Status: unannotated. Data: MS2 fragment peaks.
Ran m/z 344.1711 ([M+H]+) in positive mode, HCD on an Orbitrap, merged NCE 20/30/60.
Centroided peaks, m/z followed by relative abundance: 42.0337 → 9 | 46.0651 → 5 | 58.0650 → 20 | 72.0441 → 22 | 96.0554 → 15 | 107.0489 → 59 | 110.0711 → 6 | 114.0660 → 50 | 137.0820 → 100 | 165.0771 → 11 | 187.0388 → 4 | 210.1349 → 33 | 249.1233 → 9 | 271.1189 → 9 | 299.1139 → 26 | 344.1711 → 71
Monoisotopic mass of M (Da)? 343.1644. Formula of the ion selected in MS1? C17H22N5O3+. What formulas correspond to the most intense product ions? 299.1139 C15H15N4O3+, 210.1349 C9H16N5O+, 165.0771 C7H9N4O+, 137.0820 C6H9N4+, 107.0489 C7H7O+, 96.0554 C4H6N3+, 72.0441 C3H6NO+, 58.0650 C3H8N+. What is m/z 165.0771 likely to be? C7H9N4O+. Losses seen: C2H7N (dimethylamine or ethylamine) to 299.1139. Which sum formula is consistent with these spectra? C17H21N5O3. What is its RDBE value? 10. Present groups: amide, phenol, benzene ring. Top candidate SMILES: Cc1nnc2n1CC(C(=O)N(C)C)N(C(=O)Cc1cccc(O)c1)C2.
